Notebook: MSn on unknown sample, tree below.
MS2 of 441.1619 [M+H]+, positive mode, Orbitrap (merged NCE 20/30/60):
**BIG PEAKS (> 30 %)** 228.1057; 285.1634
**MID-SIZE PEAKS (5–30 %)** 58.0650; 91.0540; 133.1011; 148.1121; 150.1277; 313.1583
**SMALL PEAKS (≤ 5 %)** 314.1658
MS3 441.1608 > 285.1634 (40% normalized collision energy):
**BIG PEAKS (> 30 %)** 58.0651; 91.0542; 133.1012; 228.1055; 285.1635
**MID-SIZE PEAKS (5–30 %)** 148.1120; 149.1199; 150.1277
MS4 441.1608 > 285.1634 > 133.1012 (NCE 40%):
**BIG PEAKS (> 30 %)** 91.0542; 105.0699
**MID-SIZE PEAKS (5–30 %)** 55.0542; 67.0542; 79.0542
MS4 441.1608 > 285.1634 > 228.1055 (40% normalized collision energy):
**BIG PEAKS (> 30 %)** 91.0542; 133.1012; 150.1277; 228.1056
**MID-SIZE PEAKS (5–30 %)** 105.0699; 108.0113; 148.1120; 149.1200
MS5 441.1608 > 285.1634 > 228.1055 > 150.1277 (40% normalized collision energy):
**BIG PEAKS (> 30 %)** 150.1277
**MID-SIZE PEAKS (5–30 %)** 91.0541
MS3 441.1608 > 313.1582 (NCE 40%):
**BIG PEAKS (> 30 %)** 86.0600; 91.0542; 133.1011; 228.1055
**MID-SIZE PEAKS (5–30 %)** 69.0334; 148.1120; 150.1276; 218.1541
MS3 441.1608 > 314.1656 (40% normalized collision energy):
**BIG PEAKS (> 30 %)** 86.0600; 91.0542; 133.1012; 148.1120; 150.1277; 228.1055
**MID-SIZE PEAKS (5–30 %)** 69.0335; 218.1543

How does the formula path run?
C21H30ClN2O4S+ -(C7H5ClO2)-> C14H25N2O2S+ -(C4H12N2O2S)-> C10H13+
C21H30ClN2O4S+ -(C7H5ClO2)-> C14H25N2O2S+ -(C3H7N)-> C11H18NO2S+ -(CH2O2S)-> C10H16N+
C21H30ClN2O4S+ -(C6H5ClO)-> C15H25N2O3S+
1. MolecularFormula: C21H29ClN2O4S
2. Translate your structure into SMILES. C12CC3CC(NS(C)(=O)=O)(C1)CC(C2)C3NC(=O)C(C)(C)Oc1ccc(Cl)cc1
